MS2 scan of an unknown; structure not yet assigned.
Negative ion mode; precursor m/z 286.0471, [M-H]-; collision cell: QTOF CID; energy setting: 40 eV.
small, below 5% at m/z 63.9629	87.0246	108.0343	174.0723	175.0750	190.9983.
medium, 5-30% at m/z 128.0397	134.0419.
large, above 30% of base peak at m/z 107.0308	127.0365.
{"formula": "C11H11F2N3O2S", "smiles": "n1[nH]cc(NS(=O)(=O)c2cc(C)c(F)cc2F)c1C"}
